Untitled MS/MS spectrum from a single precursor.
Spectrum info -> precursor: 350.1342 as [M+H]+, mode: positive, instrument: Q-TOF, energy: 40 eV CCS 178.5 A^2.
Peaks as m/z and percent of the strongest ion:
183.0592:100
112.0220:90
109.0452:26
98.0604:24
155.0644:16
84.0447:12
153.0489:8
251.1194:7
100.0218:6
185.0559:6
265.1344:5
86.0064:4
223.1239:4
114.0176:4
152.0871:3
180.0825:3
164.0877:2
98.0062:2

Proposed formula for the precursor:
C17H21FN3O2S+
What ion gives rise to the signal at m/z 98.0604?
C5H8NO+
Loss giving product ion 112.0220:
C12H15FN2O2
Substructure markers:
109.0452 = fluorobenzyl
What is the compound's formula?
C17H20FN3O2S
Ring/double-bond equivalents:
9
Detected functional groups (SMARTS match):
amide; tertiary amine; benzene ring; morpholine; thiazole; aryl fluoride
Putative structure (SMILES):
CN(Cc1ccccc1F)C(=O)CN1CCOC(c2nccs2)C1
